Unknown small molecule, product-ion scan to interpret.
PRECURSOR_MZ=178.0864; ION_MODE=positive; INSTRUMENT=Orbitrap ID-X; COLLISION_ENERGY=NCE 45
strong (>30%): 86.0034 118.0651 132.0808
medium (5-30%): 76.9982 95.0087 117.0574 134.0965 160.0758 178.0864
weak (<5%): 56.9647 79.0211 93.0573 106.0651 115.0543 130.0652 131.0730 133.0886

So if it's [M+H]+, the molecule itself is 178.0864 - 1.0073 = 177.0791 Da.
Just C10H11NO2 matches inside 5 ppm; mass error +0.8 ppm, RDBE 6.
Can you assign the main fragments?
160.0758 C10H10NO+, loss of water (H2O)
134.0965 C9H12N+, loss of carbon dioxide (CO2)
133.0886 C9H11N+, loss of CHO2
132.0808 C9H10N+, loss of formic acid (or H2O + CO) (CH2O2)
118.0651 C8H8N+, loss of C2H4O2
117.0574 C8H7N+, loss of C2H5O2
93.0573 C6H7N+, loss of C4H5O2
It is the C10H11NO2 compound drawn as Cc1ccncc1C1CC1C(=O)O.
